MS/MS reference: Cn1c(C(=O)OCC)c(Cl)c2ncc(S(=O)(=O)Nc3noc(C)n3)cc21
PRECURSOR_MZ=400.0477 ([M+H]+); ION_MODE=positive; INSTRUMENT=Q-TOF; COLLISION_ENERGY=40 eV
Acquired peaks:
# m/z	I (%)	annotation
209.012	10	C9H6ClN2O2+
210.019	100
237.043	4
238.051	65
257.987	37
266.045	6
274.989	8	C9H8ClN2O4S+
286.018	10
372.019	18	C12H11ClN5O5S+
